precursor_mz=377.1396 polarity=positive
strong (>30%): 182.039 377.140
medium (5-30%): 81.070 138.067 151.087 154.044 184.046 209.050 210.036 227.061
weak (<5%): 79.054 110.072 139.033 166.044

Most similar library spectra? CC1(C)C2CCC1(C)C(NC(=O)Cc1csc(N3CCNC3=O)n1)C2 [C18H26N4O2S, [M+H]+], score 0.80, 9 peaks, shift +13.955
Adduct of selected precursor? [M+H]+
Formula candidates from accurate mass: C16H18ClFN8 (-1.0 ppm), C16H20N6O3S (+1.5 ppm), C18H29ClO2S2 (+6.8 ppm), C16H17FN6O4 (+7.4 ppm), C12H24Cl2F2N6O (-8.9 ppm); 125 CHNOPSFCl formulas within 10 ppm
MolecularFormula: C16H20N6O3S
Write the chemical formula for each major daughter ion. 209.050 C8H9N4OS+, 182.039 C7H8N3OS+, 154.044 C6H8N3S+, 151.087 C8H11N2O+, 139.033 C6H7N2S+, 138.067 C6H8N3O+, 110.072 C5H8N3+, 81.070 C6H9+
Elucidated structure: C1(NC(=O)Cc2csc(N3CCNC3=O)n2)CCC(c2ncno2)CC1
Which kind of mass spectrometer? Bruker timsTOF Pro 2
Energy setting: stepped 20/40/60 eV
Collision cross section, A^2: 198.5
